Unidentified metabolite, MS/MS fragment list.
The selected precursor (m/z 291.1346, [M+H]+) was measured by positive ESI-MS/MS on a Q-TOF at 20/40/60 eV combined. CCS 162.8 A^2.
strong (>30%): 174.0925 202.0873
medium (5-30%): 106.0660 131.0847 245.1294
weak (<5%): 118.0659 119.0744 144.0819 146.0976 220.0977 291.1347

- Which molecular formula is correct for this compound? C15H18N2O4
- SMILES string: CC(NC(=O)Cc1ccc(N2CCCC2=O)cc1)C(=O)O
